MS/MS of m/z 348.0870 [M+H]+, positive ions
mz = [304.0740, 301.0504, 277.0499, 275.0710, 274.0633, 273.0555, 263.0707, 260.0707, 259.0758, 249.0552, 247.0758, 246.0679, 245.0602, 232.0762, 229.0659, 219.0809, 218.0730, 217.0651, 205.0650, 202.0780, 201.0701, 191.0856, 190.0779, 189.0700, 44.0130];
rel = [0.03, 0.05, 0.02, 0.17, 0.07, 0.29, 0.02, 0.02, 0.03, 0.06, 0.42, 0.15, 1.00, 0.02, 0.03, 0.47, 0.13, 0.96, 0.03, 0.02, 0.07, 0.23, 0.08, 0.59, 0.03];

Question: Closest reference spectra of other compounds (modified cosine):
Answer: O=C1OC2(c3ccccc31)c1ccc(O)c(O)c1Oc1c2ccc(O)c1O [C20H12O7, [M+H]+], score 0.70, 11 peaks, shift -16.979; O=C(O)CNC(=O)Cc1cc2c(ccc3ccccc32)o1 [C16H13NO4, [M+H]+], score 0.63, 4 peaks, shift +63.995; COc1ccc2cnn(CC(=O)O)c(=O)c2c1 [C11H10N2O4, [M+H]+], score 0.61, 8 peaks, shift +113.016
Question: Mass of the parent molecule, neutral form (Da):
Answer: 347.0794
Question: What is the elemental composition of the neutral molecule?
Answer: C20H13NO5
Question: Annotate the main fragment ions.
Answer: 273.0555 C18H9O3+; 247.0758 C17H11O2+; 245.0602 C17H9O2+; 219.0809 C16H11O+; 217.0651 C16H9O+
Question: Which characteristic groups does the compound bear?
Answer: lactam; benzene ring
Question: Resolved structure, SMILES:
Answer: O=C1NCc2c1cc1ccc3c(c1c2-c1ccc2c(c1)OCO2)OCO3
Question: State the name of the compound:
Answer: Helioxanthin derivative 5-4-2
Question: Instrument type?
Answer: Orbitrap ID-X
Question: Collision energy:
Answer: 60% (normalized)
